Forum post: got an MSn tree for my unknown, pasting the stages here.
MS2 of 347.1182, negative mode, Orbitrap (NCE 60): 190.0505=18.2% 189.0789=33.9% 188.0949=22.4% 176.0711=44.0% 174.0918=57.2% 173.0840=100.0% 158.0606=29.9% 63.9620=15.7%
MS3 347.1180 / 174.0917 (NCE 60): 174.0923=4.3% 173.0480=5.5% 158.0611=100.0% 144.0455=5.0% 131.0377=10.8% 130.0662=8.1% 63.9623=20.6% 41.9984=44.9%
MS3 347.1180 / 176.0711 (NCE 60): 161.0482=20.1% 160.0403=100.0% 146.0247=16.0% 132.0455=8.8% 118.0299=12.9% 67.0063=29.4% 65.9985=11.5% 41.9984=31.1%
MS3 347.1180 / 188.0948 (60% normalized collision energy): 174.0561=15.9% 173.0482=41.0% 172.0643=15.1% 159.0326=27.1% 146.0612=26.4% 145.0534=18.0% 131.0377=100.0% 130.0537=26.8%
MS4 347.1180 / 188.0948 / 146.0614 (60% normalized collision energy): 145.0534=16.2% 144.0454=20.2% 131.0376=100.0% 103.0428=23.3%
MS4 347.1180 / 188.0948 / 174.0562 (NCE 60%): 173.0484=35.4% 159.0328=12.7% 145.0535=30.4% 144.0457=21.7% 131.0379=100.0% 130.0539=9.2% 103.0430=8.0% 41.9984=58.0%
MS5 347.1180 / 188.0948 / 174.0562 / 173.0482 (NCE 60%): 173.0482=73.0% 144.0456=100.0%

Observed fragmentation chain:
C16H19N4O3S-, minus C5H7N3O2S gives C11H12NO-
ADDUCT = [M-H]-
FORMULA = C16H20N4O3S
SMILES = c1cc(CNS(=O)(=O)c2ccc3c(c2)C(C)(C)CC(=O)N3)nn1C
